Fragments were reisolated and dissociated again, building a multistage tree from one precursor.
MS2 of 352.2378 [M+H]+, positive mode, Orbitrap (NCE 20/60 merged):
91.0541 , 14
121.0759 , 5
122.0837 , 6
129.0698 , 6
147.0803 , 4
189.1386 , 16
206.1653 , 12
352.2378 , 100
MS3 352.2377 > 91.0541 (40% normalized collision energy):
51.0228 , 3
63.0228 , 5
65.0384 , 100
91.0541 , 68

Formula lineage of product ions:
C22H30N3O+ -(C15H23N3O)-> C7H7+
FORMULA: C22H29N3O
SMILES: Cc1cc(N2CCC(CNC(=O)CCCc3ccccc3)CC2)ccn1
